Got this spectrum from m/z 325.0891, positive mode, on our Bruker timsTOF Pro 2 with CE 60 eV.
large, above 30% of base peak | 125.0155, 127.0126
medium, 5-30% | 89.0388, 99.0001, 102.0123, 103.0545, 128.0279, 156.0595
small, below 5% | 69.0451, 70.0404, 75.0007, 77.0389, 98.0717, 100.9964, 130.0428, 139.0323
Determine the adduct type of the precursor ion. [M+H]+. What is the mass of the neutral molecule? 324.0812. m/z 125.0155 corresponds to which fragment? C7H6Cl+. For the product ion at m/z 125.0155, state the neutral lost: C7H12N4OS. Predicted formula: C14H17ClN4OS. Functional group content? amide, thioether, benzene ring, aryl chloride. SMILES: CCn1cnnc1SC(C)C(=O)NCc1ccc(Cl)cc1. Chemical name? N-[(4-chlorophenyl)methyl]-2-[(4-ethyl-4H-1,2,4-triazol-3-yl)sulfanyl]propanamide.
